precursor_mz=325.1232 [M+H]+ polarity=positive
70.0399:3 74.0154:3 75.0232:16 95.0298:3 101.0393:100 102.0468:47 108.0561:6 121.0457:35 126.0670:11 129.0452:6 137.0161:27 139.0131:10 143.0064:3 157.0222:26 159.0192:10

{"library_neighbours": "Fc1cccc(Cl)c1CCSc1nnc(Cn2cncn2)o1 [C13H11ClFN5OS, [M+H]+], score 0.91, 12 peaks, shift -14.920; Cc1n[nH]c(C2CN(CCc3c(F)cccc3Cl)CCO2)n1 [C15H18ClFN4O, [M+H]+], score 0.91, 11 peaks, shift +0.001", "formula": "C15H18ClFN4O", "smiles": "Fc1cccc(Cl)c1CCN1CCOC(Cn2cncn2)C1", "instrument": "Bruker timsTOF Pro 2", "collision_energy": "60 eV", "ccs": "169.2"}
